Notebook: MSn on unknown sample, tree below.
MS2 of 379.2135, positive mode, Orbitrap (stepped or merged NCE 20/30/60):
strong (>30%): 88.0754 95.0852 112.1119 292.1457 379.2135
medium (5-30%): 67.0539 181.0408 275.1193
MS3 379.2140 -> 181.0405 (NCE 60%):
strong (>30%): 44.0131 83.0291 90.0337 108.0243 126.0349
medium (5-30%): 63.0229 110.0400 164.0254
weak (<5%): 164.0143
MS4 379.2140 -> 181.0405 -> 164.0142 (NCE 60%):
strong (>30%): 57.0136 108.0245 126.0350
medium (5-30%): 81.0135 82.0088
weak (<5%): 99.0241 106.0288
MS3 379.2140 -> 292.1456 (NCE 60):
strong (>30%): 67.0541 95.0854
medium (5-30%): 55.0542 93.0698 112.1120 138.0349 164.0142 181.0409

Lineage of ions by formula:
C19H28FN4O3+ -(C11H22N2O)-> C8H6FN2O2+ -(H3N)-> C8H3FNO2+
C19H28FN4O3+ -(C4H9NO)-> C15H19FN3O2+
adduct	[M+H]+
formula	C19H27FN4O3
smiles	NC(=O)c1ccc(F)c(NC(=O)NCC2(N3CCOCC3)CCCCC2)c1
